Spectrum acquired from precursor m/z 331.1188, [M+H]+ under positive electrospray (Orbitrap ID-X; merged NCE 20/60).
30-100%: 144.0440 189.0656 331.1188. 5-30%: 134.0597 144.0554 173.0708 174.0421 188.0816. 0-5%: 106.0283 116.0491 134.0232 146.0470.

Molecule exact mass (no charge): 330.1117. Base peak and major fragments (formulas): 188.0816 C10H10N3O+, 144.0554 C8H6N3+, 144.0440 C9H6NO+, 134.0597 C8H8NO+. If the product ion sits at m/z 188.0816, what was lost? C9H5NO. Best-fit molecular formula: C19H14N4O2. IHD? 15. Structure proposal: CCc1nc2cc(-c3noc(-c4cccc5[nH]ccc45)n3)ccc2o1.
